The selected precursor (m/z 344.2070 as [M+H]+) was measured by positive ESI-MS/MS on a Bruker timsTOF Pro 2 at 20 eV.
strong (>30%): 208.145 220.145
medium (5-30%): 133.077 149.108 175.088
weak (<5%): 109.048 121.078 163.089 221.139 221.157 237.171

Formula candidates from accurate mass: C13H25F4N5O (+0.6 ppm), C18H33NOS2 (-1.8 ppm), C18H25N5O2 (-3.2 ppm), C18H30FNO2S (+4.6 ppm); 28 CHNOPSFCl formulas within 10 ppm. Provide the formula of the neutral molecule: C18H25N5O2. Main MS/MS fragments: 237.171 C12H21N4O+, 220.145 C12H18N3O+, 208.145 C11H18N3O+, 175.088 C10H11N2O+, 149.108 C9H13N2+, 133.077 C8H9N2+. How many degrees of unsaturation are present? 9. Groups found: amide, lactam, pyrazole. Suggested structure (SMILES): CCN1C(=O)CCC(CNC(=O)c2[nH]ccc2C)C1c1cnn(C)c1. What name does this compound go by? N-{[(2S,3R)-1-ethyl-2-(1-methyl-1H-pyrazol-4-yl)-6-oxopiperidin-3-yl]methyl}-3-methyl-1H-pyrrole-2-carboxamide.
